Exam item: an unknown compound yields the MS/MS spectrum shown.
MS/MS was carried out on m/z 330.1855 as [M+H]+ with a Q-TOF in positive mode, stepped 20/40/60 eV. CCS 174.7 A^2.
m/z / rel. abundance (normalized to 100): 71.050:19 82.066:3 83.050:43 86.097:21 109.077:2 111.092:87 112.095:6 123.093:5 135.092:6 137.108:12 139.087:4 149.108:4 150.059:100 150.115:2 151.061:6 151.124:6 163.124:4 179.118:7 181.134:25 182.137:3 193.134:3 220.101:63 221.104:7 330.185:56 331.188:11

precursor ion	C15H28N3O3S+
formula	C15H27N3O3S
groups	sulfonamide; pyrazole
smiles	O1CCC(CNS(=O)(=O)CC(C)C)C1c1c(C)nn(C)c1C
